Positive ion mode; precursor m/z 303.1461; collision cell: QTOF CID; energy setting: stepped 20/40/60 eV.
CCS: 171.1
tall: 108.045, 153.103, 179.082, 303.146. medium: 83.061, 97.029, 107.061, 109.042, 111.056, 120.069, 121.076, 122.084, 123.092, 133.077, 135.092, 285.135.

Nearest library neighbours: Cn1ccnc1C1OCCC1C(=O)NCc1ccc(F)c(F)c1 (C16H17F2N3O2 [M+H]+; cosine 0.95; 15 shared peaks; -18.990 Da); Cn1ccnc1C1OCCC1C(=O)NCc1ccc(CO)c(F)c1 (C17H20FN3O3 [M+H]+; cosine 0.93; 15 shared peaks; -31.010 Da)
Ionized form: [M+H]+
What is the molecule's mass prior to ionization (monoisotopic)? 302.1379
Which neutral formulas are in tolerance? C13H23N2O4P (-2.4 ppm), C15H18N4O3 (+3.1 ppm), C12H22ClF3N2O (+5.1 ppm), C15H18F4N2 (-5.9 ppm); 32 CHNOPSFCl formulas within 10 ppm
Predicted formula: C15H18N4O3
Annotated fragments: 179.082 C9H11N2O2+, 153.103 C8H13N2O+, 135.092 C8H11N2+, 123.092 C7H11N2+, 122.084 C7H10N2+, 111.056 C5H7N2O+, 108.045 C6H6NO+, 107.061 C6H7N2+
Enter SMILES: Cn1ccnc1C1OCCC1C(=O)NCc1ncccc1O
Compound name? (2R,3R)-N-[(3-hydroxypyridin-2-yl)methyl]-2-(1-methyl-1H-imidazol-2-yl)oxolane-3-carboxamide
